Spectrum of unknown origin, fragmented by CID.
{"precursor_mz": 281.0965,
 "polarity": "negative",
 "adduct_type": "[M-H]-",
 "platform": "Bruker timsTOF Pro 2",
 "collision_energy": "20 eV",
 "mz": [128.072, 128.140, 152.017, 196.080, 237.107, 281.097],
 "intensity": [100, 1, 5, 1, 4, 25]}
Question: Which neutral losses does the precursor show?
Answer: CO2 (carbon dioxide) to 237.107
Question: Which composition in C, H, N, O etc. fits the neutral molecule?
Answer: C13H18N2O3S
Question: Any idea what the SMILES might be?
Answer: Cc1nc(CCC(=O)N2CCCC2(C)C(=O)O)cs1
